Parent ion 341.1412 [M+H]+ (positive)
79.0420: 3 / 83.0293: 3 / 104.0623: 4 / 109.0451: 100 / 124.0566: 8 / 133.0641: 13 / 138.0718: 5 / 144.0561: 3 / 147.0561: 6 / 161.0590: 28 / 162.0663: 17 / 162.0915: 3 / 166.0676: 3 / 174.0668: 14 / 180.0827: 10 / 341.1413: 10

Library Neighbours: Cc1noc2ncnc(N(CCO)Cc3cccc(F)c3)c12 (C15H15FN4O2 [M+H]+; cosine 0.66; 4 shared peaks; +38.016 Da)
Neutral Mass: 340.1336
Formula: C18H17FN4O2
Fragments: 180.0827 C10H11FNO+; 162.0663 C8H8N3O+; 161.0590 C10H9O2+; 133.0641 C9H9O+; 109.0451 C7H6F+
Diagnostic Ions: 109.0451 = fluorobenzyl
Smiles: CN(Cc1ccccc1F)C(=O)COc1cccc(-n2cncn2)c1
Instrument: Bruker timsTOF Pro 2
Collision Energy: 40 eV
Ccs: 170.2
